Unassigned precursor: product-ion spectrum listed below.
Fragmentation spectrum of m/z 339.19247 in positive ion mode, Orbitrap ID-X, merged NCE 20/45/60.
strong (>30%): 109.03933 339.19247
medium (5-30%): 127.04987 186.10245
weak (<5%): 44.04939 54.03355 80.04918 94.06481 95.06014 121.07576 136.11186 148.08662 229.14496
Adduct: [M+H]+
Formula: C18H22N6O
Groups: amide; pyrrolidine; pyrazole
Smiles: Cn1ccc(C(=O)N2CC3CN(c4ccc(C5CC5)nn4)CC3C2)n1
